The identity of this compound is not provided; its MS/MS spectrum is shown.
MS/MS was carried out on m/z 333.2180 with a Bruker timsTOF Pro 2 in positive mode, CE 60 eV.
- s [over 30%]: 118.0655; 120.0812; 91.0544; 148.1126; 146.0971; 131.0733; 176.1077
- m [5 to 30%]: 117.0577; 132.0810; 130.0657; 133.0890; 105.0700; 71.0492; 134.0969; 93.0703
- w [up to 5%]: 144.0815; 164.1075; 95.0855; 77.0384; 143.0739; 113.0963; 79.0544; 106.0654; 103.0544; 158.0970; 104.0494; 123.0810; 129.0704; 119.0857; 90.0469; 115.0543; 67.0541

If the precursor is [M+H]+, then M = 333.2180 - 1.0073 = 332.2107 Da.
Tolerance 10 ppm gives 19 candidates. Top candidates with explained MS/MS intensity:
C19H28N2O3 +2.2 ppm, 98%
C17H25FN6 -5.3 ppm, 89%
C12H25FN8O2 +6.8 ppm, 54%
The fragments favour C19H28N2O3 (+2.2 ppm; RDBE 7).
Interpretation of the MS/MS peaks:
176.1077 C11H14NO+, loss of C8H15NO2
148.1126 C10H14N+, loss of C9H15NO3
146.0971 C10H12N+, loss of C9H17NO3
132.0810 C9H10N+, loss of C10H19NO3
131.0733 C9H9N+, loss of C10H20NO3
120.0812 C8H10N+, loss of C11H19NO3
118.0655 C8H8N+, loss of C11H21NO3
117.0577 C8H7N+, loss of C11H22NO3
91.0544 C7H7+, loss of C12H22N2O3; benzyl/tropylium
These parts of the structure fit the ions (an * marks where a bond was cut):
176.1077 *Cc1ccccc1N1CCOCC1
91.0544 *Cc1ccccc1*
Result: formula C19H28N2O3, SMILES CCC1OCCCC1C(=O)NCc1ccccc1N1CCOCC1
